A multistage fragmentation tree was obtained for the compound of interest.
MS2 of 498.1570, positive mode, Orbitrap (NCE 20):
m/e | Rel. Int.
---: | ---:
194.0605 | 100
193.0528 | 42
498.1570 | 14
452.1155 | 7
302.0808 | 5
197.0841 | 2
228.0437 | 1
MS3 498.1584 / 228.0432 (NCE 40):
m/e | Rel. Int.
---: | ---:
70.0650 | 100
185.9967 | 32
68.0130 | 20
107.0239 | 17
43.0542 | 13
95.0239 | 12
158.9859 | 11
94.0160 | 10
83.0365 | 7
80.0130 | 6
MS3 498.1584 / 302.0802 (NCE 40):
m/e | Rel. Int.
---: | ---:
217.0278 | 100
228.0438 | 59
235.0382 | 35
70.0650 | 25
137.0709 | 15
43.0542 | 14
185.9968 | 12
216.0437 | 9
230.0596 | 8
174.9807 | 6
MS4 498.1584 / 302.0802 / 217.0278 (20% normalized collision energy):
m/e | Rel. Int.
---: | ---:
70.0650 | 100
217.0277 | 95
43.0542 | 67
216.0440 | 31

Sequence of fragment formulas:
C21H29ClN5O5S+, minus C13H19ClN2O2 gives C8H10N3O3S+
1. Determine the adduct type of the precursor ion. [M+H]+
2. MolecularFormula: C21H28ClN5O5S
3. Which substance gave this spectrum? ETHYL 2-[(3-{[4-(2-CHLOROPHENYL)PIPERAZIN-1-YL]SULFONYL}-1-PROPYL-1H-PYRAZOL-4-YL)FORMAMIDO]ACETATE
4. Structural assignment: CCCn1cc(C(=O)NCC(=O)OCC)c(S(=O)(=O)N2CCN(c3ccccc3Cl)CC2)n1
